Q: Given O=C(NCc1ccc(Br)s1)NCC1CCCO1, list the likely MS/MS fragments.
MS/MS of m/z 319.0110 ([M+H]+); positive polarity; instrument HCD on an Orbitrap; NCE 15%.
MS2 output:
major: m/z 102.0913
moderate: m/z 85.0647, 157.0971, 174.9212, 319.0109
